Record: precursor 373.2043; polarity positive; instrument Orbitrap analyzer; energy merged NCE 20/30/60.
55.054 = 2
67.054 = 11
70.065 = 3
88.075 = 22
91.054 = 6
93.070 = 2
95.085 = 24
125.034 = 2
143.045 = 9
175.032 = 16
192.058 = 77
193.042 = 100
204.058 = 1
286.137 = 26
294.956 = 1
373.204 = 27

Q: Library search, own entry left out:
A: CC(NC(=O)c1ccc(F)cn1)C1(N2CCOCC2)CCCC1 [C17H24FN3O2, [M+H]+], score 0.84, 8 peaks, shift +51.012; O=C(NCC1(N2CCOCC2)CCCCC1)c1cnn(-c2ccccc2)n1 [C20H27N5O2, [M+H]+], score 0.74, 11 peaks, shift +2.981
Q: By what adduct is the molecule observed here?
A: [M+H]+
Q: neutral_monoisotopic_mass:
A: 372.1973
Q: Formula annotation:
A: C17H26F2N4O3
Q: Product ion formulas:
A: 286.137 C13H18F2N3O2+, 192.058 C6H8F2N3O2+, 175.032 C6H5F2N2O2+, 95.085 C7H11+, 91.054 C7H7+, 88.075 C4H10NO+, 70.065 C4H8N+, 67.054 C5H7+
Q: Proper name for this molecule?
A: 5-(difluoromethoxy)-1-methyl-N-{[1-(morpholin-4-yl)cyclohexyl]methyl}-1H-pyrazole-3-carboxamide
Q: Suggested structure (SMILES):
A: Cn1nc(C(=O)NCC2(N3CCOCC3)CCCCC2)cc1OC(F)F
